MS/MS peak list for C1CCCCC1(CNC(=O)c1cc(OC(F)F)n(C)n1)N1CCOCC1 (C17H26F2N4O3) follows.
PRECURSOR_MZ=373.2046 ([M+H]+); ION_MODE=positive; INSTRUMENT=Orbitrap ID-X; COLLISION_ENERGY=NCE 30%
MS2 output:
>30% at m/z 192.0577 [C6H8F2N3O2+].
5-30% at m/z 286.1365 [C13H18F2N3O2+] / 193.0417 / 175.0317 [C6H5F2N2O2+] / 95.0853 [C7H11+] / 88.0754 [C4H10NO+].
<5% at m/z 373.2047 [C17H27F2N4O3+].
